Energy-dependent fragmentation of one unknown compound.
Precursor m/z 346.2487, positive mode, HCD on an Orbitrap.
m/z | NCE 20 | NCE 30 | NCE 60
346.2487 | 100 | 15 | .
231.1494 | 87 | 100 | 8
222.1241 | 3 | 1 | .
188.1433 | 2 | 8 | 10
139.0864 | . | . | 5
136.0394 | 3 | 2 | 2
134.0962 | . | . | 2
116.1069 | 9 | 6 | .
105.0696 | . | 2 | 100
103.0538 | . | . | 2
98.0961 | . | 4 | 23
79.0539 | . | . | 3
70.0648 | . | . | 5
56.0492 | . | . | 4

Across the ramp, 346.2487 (C20H32N3O2+) is the base peak at the low end and 105.0696 (C8H9+) at the high end.
1. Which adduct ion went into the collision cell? [M+H]+
2. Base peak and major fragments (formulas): 231.1494 C14H19N2O+; 188.1433 C13H18N+; 105.0696 C8H9+; 98.0961 C6H12N+
3. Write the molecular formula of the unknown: C20H31N3O2
4. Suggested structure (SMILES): CC1(O)CCCN(C(=O)NC2CCN(CCc3ccccc3)CC2)C1
